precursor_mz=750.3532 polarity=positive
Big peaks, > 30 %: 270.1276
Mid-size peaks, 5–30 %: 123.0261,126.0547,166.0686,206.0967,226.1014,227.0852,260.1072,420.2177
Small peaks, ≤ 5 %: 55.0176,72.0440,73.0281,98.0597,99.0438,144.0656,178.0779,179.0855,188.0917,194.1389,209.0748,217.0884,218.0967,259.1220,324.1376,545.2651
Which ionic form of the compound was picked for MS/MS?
[M+H]+
Q: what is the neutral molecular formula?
C39H51N5O8S
Main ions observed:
260.1072 C18H14NO+, 226.1014 C10H16N3OS+, 206.0967 C15H12N+, 166.0686 C9H12NS+, 126.0547 C6H8NO2+
What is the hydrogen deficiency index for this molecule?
17
Give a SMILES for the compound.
O=C(CCCCC1SCC2NC(=O)NC21)NCCOCCOCCOCCOCCC(=O)NCCC(=O)N1Cc2ccccc2C#Cc2ccccc21
What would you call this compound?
DBCO-PEG4-Biotin
Which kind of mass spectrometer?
Orbitrap ID-X
Collision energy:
NCE 20/30/60 merged
